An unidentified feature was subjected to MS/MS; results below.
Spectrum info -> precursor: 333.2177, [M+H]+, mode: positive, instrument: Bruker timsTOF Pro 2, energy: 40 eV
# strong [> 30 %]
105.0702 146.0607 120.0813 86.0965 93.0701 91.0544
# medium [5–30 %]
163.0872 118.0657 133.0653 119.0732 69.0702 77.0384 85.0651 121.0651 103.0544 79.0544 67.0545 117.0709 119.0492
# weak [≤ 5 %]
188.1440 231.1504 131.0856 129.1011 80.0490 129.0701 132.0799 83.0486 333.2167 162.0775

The [M+H]+ assignment implies a neutral mass of 333.2177 - 1.0073 = 332.2104 Da.
Accurate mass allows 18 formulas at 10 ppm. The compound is C19H28N2O3 (+1.3 ppm, 7 rings plus double bonds).
What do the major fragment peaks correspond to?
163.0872 C9H11N2O+, loss of C10H18O2
146.0607 C9H8NO+, loss of C10H21NO2
120.0813 C8H10N+, loss of C11H19NO3
105.0702 C8H9+, loss of C11H20N2O3
93.0701 C7H9+, loss of C12H20N2O3
91.0544 C7H7+, loss of C12H22N2O3; benzyl/tropylium
86.0965 C5H12N+, loss of C14H17NO3
Which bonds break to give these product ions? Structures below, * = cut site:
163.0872 *Cc1ccc(CNC(=O)N*)cc1
146.0607 *Cc1ccc(CNC(*)=O)cc1
120.0813 *Cc1ccc(CN*)cc1
105.0702 *Cc1ccc(C*)cc1
Structure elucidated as CC(NC(=O)NCc1ccc(COC2CCOCC2)cc1)C1CC1; its formula is C19H28N2O3.
